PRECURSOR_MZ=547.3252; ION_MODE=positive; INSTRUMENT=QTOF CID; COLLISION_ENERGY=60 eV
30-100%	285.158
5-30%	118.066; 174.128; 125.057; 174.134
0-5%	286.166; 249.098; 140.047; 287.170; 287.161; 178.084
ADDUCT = [2M+Na]+
NEUTRAL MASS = 262.1681
PRECURSOR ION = C30H44N4NaO4+
FRAGMENTS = 285.158 C15H22N2NaO2+; 140.047 C8H7NNa+; 118.066 C8H8N+
FORMULA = C15H22N2O2
RDBE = 6
GROUPS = amide, benzene ring
SMILES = Cc1ccc(NC(=O)CN(C)C(=O)C(C)(C)C)cc1
